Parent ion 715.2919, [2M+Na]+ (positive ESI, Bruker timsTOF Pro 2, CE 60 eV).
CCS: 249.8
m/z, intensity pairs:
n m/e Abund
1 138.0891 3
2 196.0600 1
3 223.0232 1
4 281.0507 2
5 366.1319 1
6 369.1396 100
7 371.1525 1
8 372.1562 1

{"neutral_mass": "346.1504", "formula": "C16H21F3N2O3", "rdbe": "6", "groups": "alcohol, urea, benzene ring, pyrrolidine, trifluoromethyl", "smiles": "CC(O)C1CCN(C(=O)NCc2ccc(OCC(F)(F)F)cc2)C1"}
